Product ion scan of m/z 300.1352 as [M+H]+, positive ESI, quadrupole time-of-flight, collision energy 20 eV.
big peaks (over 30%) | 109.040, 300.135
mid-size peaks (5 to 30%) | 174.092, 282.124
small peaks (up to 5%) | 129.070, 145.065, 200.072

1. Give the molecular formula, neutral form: C16H17N3O3
2. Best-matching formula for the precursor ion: C16H18N3O3+
3. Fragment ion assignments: 282.124 C16H16N3O2+; 174.092 C11H12NO+; 109.040 C5H5N2O+
4. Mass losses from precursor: H2O (water) to 282.124
5. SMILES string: Cn1cc(C(=O)N2CC(C(=O)O)C(c3ccccc3)C2)cn1
6. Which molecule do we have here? rac-(3R,4R)-1-(1-methyl-1H-pyrazole-4-carbonyl)-4-phenylpyrrolidine-3-carboxylic acid
